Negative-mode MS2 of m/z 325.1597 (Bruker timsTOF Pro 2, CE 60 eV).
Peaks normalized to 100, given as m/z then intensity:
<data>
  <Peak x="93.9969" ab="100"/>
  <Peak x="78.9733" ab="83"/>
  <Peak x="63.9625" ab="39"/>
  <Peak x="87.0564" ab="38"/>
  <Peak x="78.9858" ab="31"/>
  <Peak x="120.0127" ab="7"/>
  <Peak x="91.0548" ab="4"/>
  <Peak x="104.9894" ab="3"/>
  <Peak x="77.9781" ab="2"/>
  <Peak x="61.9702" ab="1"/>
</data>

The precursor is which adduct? [M-H]-. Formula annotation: C16H26N2O3S. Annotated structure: Cc1ccccc1C(CC(C)C)NC(=O)C(C)NS(C)(=O)=O.
